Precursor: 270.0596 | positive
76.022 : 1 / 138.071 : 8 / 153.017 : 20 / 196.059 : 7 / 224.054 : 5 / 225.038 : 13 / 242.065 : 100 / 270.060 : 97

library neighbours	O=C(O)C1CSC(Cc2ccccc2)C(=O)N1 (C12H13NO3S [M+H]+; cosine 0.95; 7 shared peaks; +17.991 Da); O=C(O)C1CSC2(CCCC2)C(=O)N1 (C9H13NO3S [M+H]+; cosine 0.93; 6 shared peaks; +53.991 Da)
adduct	[M+H]+
formula	C12H12FNO3S
fragments	242.065 C11H13FNO2S+; 225.038 C11H10FO2S+; 224.054 C11H11FNOS+; 196.059 C10H11FNS+; 153.017 C8H6FS+; 138.071 C8H9FN+
groups	carboxylic acid; lactam; thioether; benzene ring; aryl fluoride
smiles	O=C(O)C1CSC(Cc2ccccc2F)C(=O)N1
instrument	Orbitrap ID-X
collision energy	NCE 15%
